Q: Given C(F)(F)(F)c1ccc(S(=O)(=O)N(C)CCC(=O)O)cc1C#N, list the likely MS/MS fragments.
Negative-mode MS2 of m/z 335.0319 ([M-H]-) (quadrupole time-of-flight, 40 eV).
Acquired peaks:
**+++, over 30%** 159.037	170.022 [C8H3F3N-]	199.049
**++, 5 to 30%** 102.035 [C7H4N-]	139.030	150.016 [C8H2F2N-]	165.998	263.012
**+, up to 5%** 68.996 [CF3-]	179.043
CCS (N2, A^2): 161.7
